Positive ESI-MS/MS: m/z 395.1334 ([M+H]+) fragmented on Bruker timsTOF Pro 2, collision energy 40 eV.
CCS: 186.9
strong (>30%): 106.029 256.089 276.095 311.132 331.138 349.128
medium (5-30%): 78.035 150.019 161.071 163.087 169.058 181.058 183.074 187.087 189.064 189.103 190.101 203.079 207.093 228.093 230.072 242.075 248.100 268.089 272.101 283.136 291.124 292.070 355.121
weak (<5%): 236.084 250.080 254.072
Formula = C18H17F3N4O3
Smiles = n1cc(C(=O)N2CCCN(c3ccc(C(F)(F)F)cn3)CC2)ccc1C(=O)O
